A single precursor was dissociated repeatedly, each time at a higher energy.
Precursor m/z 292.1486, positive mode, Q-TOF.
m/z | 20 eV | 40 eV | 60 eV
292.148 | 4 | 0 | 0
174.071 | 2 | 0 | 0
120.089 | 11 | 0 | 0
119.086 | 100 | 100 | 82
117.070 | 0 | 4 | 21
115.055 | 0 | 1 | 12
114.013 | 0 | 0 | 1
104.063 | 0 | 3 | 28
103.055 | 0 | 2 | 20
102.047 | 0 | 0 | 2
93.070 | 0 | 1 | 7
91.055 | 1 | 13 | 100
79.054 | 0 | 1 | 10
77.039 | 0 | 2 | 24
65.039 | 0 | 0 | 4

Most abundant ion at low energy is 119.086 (C9H11+); at high energy it is 91.055 (C7H7+).
1. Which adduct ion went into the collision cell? [M+H]+
2. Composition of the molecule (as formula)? C15H21N3OS
3. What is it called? (5-{[(3,4-dimethylphenyl)methyl]sulfanyl}-4-propyl-4H-1,2,4-triazol-3-yl)methanol
4. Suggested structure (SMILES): CCCn1c(CO)nnc1SCc1ccc(C)c(C)c1
